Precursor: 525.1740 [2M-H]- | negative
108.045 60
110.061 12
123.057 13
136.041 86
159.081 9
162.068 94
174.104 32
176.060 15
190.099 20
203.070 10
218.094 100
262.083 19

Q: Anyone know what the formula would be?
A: C12H13N3O4
Q: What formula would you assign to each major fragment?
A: 218.094 C11H12N3O2-; 190.099 C10H12N3O-; 174.104 C10H12N3-; 136.041 C7H6NO2-; 108.045 C6H6NO-
Q: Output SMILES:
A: o1c(CNC(=O)c2ccnn2C)cc(C(=O)O)c1C
Q: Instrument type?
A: Bruker timsTOF Pro 2
Q: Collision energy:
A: 60 eV
Q: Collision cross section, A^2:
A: 222.0
